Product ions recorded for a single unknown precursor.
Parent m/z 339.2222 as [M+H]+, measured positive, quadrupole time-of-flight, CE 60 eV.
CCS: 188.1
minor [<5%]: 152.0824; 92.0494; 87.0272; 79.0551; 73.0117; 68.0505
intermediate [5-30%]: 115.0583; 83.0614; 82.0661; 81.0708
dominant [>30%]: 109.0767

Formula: C17H30N4OS
Smiles: Cc1nn(C(C)(C)C)cc1C(C)NC(=O)NCC1(C)CCCS1
Name: 1-[1-(1-tert-butyl-3-methyl-1H-pyrazol-4-yl)ethyl]-3-[(2-methylthiolan-2-yl)methyl]urea
